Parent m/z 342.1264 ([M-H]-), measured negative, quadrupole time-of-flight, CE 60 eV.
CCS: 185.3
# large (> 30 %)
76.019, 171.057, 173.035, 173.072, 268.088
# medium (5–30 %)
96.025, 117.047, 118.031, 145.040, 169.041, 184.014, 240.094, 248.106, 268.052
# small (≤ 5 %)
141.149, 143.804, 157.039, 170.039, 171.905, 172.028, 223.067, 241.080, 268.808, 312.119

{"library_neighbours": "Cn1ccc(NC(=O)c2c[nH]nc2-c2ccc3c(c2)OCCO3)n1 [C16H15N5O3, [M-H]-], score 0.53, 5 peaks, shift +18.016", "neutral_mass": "343.1332", "formula": "C18H18FN3O3", "precursor_ion": "C18H17FN3O3-", "fragments": "240.094 C14H11FN3-; 173.072 C10H9N2O-; 171.057 C10H7N2O-; 96.025 C5H3FN-; 76.019 C5H2N-", "smiles": "COCC(=O)N1CCCc2ccc(NC(=O)c3ccc(F)cn3)cc21"}
